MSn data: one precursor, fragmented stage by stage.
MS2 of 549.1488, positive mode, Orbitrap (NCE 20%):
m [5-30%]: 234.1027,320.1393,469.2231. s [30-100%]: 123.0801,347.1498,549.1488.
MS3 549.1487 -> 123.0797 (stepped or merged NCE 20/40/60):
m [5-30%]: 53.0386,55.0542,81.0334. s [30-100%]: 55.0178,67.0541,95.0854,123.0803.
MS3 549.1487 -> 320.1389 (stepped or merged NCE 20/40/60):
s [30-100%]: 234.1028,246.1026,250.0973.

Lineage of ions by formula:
C28H30BrN4O3+ -(C9H12BrNO)-> C19H18N3O2+
1. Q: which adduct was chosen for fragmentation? [M+H]+
2. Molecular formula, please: C28H29BrN4O3
3. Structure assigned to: Zaurategrast ethyl ester
4. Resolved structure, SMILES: CCOC(=O)C(Cc1ccc(Nc2nccc3ccncc23)cc1)NC1=C(Br)C(=O)C12CCCCC2
